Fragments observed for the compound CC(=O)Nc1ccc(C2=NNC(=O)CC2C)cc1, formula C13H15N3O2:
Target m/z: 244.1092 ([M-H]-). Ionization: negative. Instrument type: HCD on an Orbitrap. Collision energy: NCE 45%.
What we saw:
strong (>30%): 41.9981 [CNO-] 159.0922 [C10H11N2-] 201.0900 [C11H11N3O-] 244.1082 [C13H14N3O2-]
medium (5-30%): 68.0011 [C2N2O-] 117.0454 [C7H5N2-] 131.0484 [C7H5N3-] 149.0716 159.0559 [C9H7N2O-] 174.0667 [C9H8N3O-] 185.0714 [C11H9N2O-] 202.0980 [C11H12N3O-] 214.0613 [C11H8N3O2-] 228.0772 [C12H10N3O2-]
weak (<5%): 134.0605 [C8H8NO-] 143.0611 [C9H7N2-]
